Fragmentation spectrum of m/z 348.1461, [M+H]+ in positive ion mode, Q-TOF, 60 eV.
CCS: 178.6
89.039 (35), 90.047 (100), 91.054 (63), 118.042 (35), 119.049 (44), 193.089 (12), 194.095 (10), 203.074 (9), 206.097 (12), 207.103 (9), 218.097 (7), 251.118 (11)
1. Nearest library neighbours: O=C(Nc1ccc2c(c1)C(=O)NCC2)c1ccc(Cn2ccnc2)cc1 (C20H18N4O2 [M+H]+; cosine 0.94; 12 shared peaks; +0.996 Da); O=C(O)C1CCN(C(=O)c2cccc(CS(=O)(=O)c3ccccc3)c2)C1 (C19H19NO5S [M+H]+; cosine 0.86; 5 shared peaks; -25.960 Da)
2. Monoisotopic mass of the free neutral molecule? 347.1382
3. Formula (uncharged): C19H17N5O2
4. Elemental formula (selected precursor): C19H18N5O2+
5. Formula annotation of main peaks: 251.118 C16H15N2O+; 206.097 C15H12N+; 194.095 C14H12N+; 193.089 C14H11N+; 119.049 C8H7O+; 91.054 C7H7+; 90.047 C7H6+; 89.039 C7H5+
6. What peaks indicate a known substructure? 91.054 = benzyl/tropylium
7. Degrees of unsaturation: 14
8. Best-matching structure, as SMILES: O=C(Nc1ccc2c(c1)C(=O)NCC2)c1ccc(Cn2cncn2)cc1
